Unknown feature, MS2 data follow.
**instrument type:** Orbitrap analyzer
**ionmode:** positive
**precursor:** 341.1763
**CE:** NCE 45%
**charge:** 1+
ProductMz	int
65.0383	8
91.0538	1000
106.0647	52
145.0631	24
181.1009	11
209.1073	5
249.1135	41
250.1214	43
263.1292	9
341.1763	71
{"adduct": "[M+H]+", "precursor_ion": "C22H21N4+", "formula": "C22H20N4", "rdbe": "15", "class": "Organoheterocyclic compounds > Diazanaphthalenes > Benzodiazines", "groups": "aniline nitrogen, benzene ring, pyrimidine", "smiles": "c1ccc2c(NCc3ccccc3)nc(NCc3ccccc3)nc2c1", "name": "DBeQ"}
